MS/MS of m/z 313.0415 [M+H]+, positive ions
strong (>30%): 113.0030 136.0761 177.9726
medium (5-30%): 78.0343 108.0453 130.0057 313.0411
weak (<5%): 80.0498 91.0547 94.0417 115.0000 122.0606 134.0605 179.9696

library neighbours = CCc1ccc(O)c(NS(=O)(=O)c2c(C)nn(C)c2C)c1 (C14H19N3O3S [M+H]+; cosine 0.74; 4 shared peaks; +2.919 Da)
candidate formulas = C10H8N4O8 (0.0 ppm), C20H9O2P (+0.7 ppm), C13H13ClN2O3S (+2.2 ppm), C9H11F6O3P (-2.5 ppm), C7H13Cl2F3N4O2 (-8.1 ppm); 91 CHNOPSFCl formulas within 10 ppm
formula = C13H13ClN2O3S
smiles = CCN(c1ccc(O)cc1)S(=O)(=O)c1cncc(Cl)c1
instrument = Bruker timsTOF Pro 2
collision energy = stepped 20/40/60 eV
ccs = 170.5
